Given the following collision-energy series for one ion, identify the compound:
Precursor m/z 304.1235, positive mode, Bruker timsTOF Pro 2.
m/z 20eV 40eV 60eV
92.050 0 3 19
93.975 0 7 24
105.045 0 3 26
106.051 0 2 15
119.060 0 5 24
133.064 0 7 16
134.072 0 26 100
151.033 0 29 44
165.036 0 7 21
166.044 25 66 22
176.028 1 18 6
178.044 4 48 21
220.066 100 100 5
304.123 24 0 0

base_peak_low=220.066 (C9H10N5S+); base_peak_high=134.072 (C7H8N3+)
- Adduct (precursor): [M+H]+
- Which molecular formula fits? C14H17N5OS
- Structural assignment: CCCCc1nc(CSc2nnc(C)c(C)c2C#N)no1
- Title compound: 3-{[(5-butyl-1,2,4-oxadiazol-3-yl)methyl]sulfanyl}-5,6-dimethylpyridazine-4-carbonitrile
